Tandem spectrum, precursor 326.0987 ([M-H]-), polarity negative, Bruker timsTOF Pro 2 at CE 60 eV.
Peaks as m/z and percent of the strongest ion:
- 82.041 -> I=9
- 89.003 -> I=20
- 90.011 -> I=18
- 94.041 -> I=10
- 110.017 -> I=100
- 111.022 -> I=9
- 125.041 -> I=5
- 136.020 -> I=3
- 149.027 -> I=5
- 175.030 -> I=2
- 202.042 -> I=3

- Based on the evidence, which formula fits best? C14H18FN3O3S
- Name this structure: 4-fluoro-3-methoxy-N-[1-(2-methylpropyl)-1H-pyrazol-5-yl]benzene-1-sulfonamide
- Elucidated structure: COc1cc(S(=O)(=O)Nc2ccnn2CC(C)C)ccc1F
